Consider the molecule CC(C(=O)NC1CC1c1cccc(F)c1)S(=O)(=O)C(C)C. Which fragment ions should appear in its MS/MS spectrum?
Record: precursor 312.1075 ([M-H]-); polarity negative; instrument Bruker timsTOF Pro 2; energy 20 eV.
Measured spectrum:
+++ [>30%]: 93.002 [C2H5O2S-] 107.017 [C3H7O2S-] 135.048 [C5H11O2S-] 176.052 [C10H7FNO-]
+ [<5%]: 150.071 [C9H9FN-] 269.051
